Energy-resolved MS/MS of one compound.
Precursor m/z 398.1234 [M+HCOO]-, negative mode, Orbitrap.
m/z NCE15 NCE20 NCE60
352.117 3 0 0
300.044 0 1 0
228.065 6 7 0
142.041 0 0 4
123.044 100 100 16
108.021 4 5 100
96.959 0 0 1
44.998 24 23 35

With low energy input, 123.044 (C7H7O2-) is the prominent product ion; with high energy input, 108.021 (C6H4O2-) is.
- Assigned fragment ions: 123.044 C7H7O2-; 108.021 C6H4O2-; 44.998 CHO2-
- Best-fit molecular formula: C20H19NO5
- Which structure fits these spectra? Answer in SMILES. COC(=O)c1ccc(C(=O)NCC#CCOc2ccccc2OC)cc1
